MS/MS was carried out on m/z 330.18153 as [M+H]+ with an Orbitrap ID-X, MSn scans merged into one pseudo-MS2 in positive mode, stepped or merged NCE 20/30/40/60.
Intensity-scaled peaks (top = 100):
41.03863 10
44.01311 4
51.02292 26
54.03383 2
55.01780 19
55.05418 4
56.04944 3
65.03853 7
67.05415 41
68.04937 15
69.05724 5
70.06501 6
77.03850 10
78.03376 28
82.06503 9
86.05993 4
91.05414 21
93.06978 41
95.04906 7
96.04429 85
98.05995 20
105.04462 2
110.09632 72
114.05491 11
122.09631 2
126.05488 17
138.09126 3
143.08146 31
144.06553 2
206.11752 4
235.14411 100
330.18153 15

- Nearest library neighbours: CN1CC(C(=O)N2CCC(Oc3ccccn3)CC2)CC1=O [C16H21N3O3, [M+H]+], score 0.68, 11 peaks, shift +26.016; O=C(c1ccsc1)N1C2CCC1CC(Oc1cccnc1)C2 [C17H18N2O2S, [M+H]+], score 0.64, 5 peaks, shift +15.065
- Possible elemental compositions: C18H23N3O3 (+0.9 ppm), C16H25F2N3S (+1.6 ppm), C13H23F4N3O2 (+4.9 ppm); 18 CHNOPSFCl formulas within 5 ppm
- What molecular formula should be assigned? C18H23N3O3
- Ion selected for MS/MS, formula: C18H24N3O3+
- Assigned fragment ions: 235.14411 C13H19N2O2+, 110.09632 C7H12N+, 96.04429 C5H6NO+
- Structure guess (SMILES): O=C1CCC(C(=O)N2C3CCC2CC(Oc2ccccn2)C3)CN1
